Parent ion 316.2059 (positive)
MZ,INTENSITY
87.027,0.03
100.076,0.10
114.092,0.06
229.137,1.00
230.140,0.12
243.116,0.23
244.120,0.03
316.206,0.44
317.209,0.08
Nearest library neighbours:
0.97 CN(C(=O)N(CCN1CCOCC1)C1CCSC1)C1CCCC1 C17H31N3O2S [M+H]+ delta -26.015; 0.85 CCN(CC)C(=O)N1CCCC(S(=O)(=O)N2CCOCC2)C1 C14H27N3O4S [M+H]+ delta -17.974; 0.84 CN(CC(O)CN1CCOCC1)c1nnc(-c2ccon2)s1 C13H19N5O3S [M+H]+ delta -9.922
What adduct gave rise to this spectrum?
[M+H]+
Assigned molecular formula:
C15H29N3O2S
Can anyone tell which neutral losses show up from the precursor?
C4H11N (diethylamine) to 243.116, C4H9NO (morpholine) to 229.137
Give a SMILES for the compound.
CCN(CC)C(=O)N(CCN1CCOCC1)C1CCSC1
Name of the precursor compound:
3,3-diethyl-1-[2-(morpholin-4-yl)ethyl]-1-(thiolan-3-yl)urea
Which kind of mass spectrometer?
Bruker timsTOF Pro 2
CE:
20 eV
Collision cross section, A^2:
174.1
